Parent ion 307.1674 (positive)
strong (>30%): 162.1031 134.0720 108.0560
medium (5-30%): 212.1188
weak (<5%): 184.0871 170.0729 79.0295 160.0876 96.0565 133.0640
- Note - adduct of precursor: [M+H]+
- State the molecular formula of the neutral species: C17H18N6
- Deduce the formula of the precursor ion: C17H19N6+
- Interpreted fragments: 162.1031 C9H12N3+, 134.0720 C7H8N3+, 108.0560 C5H6N3+
- Neutral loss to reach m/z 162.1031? C8H7N3
- Which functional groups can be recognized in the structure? benzene ring, piperidine, pyrimidine
- Output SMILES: c1cnc(N2CCCC(Nc3cnc4ccccc4n3)C2)nc1
- Instrument: Bruker timsTOF Pro 2
- Collision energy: 40 eV
- CCS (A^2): 167.8
